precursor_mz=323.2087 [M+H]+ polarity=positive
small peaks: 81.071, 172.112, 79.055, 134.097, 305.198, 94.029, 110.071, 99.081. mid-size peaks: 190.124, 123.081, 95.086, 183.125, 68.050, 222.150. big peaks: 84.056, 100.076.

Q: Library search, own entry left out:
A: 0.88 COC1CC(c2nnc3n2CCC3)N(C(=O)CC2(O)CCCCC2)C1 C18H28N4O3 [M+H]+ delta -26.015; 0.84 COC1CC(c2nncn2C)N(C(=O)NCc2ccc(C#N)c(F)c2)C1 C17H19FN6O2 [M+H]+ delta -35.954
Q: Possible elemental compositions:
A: C13H27FN4O4 (-0.7 ppm), C16H26N4O3 (+2.9 ppm), C16H34O2S2 (+4.3 ppm), C15H30O7 (+7.0 ppm); 17 CHNOPSFCl formulas within 10 ppm
Q: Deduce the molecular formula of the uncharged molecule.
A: C16H26N4O3
Q: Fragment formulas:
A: 222.150 C13H20NO2+; 190.124 C12H16NO+; 183.125 C8H15N4O+; 123.081 C8H11O+; 100.076 C5H10NO+; 95.086 C7H11+; 84.056 C3H6N3+; 68.050 C4H6N+
Q: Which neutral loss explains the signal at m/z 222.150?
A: C3H7N3O
Q: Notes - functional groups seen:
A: amide, alcohol, methoxy, pyrrolidine
Q: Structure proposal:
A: COC1CC(c2nncn2C)N(C(=O)CC2(O)CCCCC2)C1
Q: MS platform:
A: Bruker timsTOF Pro 2
Q: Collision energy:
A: 40 eV
Q: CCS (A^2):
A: 175.1
